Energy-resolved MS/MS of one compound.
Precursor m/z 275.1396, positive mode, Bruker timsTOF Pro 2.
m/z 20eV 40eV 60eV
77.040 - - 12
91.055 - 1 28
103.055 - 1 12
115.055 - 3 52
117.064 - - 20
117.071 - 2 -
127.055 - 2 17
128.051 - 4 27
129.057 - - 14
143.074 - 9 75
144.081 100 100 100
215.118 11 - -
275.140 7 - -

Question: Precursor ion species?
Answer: [M+H]+
Question: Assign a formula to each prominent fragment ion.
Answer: 215.118 C13H15N2O+; 144.081 C10H10N+; 143.074 C10H9N+; 129.057 C9H7N+; 128.051 C9H6N+; 127.055 C10H7+; 115.055 C9H7+; 77.040 C6H5+
Question: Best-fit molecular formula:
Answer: C15H18N2O3
Question: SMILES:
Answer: c1cccc2c(C)cn(CC(=O)NC(C)C(=O)OC)c12
Question: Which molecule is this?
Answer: methyl (2S)-2-[2-(3-methyl-1H-indol-1-yl)acetamido]propanoate
